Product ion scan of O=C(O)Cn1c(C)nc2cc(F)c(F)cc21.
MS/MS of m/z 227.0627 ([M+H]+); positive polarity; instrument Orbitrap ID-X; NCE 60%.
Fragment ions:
abundant [> 30 %]: 167.042 [C8H5F2N2+]; 181.057 [C9H7F2N2+]
less abundant [5–30 %]: 128.031; 140.031; 168.049 [C8H6F2N2+]; 169.057 [C8H7F2N2+]; 182.065 [C9H8F2N2+]
low abundance [≤ 5 %]: 101.020
